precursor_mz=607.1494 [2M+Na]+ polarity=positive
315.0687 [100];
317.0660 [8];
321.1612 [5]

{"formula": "C13H13FN4OS", "rdbe": "9", "instrument": "Bruker timsTOF Pro 2", "collision_energy": "stepped 20/40/60 eV", "ccs": "242.7"}
